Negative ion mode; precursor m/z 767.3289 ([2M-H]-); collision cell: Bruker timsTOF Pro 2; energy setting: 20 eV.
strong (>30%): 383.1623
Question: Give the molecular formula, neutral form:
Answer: C21H24N2O5
